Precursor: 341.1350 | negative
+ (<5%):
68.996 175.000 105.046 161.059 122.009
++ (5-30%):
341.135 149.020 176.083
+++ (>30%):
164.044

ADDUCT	[M-H]-
CANDIDATE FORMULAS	C24H19FO (+0.8 ppm), C14H17F3N6O (+2.0 ppm), C11H18N8O5 (+6.6 ppm), C16H26ClF3S (+7.9 ppm); 64 CHNOPSFCl formulas within 10 ppm
FORMULA	C14H17F3N6O
GROUPS	urea, pyridine, pyrazole, trifluoromethyl
SMILES	CN(C)c1ccnc(CNC(=O)Nc2cn(C)nc2C(F)(F)F)c1
INSTRUMENT	Bruker timsTOF Pro 2
COLLISION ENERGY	20/40/60 eV combined
CCS	177.3
